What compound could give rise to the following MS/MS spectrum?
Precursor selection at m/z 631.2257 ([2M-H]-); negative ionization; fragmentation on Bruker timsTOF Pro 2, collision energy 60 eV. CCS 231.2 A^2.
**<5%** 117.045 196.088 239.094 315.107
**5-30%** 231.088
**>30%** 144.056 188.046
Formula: C15H16N4O4
Smiles: O=C(O)CC1CN(C(=O)c2ccc(-n3cncn3)cc2)CCO1
